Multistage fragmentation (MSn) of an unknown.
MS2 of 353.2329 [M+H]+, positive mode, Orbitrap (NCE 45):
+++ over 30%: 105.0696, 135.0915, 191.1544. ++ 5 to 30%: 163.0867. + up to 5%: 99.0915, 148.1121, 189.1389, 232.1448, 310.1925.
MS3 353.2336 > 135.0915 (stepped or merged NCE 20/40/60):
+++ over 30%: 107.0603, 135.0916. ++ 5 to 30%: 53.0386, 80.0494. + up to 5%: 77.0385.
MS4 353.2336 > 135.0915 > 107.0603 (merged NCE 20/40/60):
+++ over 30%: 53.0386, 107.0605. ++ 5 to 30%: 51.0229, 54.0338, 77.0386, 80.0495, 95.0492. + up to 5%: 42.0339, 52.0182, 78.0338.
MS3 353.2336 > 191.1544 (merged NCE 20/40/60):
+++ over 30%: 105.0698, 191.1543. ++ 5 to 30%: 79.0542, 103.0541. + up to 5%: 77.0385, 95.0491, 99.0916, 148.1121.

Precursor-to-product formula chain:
C21H29N4O+ -(C13H18N2O)-> C8H11N2+ -(C2H4)-> C6H7N2+
C21H29N4O+ -(C9H10N2O)-> C12H19N2+
FORMULA: C21H28N4O
SMILES: O=C(Cc1cnn2c1CCCC2)N1CCN(CCc2ccccc2)CC1
